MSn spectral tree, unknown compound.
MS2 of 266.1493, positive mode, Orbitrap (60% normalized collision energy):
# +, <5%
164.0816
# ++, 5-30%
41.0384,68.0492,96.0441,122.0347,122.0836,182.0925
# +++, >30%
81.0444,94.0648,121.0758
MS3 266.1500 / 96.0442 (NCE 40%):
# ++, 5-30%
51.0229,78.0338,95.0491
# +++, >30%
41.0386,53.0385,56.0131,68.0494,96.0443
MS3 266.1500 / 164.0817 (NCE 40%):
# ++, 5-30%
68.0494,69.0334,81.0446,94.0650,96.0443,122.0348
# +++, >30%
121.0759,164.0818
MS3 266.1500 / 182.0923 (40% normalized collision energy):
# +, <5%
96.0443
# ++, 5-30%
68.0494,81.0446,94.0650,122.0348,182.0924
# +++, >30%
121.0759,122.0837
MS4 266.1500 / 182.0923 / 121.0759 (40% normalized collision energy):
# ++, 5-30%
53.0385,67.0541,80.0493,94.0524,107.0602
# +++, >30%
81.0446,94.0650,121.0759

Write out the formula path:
C13H20N3O3+, minus C8H14N2O2 gives C5H6NO+
C13H20N3O3+, minus C5H10O2 gives C8H10N3O+
C13H20N3O3+, minus C5H8O gives C8H12N3O2+, minus CH3NO2 gives C7H9N2+
Which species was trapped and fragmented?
[M+H]+
Formula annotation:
C13H19N3O3
What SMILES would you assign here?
O=C(NOC1CCCCO1)C1CCCn2nccc21
